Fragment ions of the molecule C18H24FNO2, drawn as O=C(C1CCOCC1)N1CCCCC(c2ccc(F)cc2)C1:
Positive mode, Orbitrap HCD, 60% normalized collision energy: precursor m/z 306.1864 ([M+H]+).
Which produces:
**big peaks** 67.0539 [C5H7+]	109.0446 [C7H6F+]
**mid-size peaks** 43.0177 [C2H3O+]	55.0540 [C4H7+]	57.0697 [C4H9+]	69.0696 [C5H9+]	85.0645 [C5H9O+]	135.0604 [C9H8F+]
